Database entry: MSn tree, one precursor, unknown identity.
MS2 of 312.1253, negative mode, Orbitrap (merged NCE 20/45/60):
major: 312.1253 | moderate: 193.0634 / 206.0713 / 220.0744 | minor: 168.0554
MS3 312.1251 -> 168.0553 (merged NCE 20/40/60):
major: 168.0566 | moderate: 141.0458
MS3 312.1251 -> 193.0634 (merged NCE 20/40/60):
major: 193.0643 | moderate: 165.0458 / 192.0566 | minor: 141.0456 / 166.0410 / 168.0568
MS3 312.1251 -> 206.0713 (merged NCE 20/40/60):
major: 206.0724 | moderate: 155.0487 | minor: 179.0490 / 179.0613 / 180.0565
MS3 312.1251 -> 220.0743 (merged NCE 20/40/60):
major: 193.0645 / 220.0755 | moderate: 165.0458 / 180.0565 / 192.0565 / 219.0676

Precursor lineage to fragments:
C19H14N5- -(C7H7N2)-> C12H7N3-
C19H14N5- -(C6H6N2)-> C13H8N3-
C19H14N5- -(C6H6N)-> C13H8N4-
adduct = [M-H]-
formula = C19H15N5
smiles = c1(C#N)c(C)cc(NCc2ccccn2)n2c1nc1ccccc12
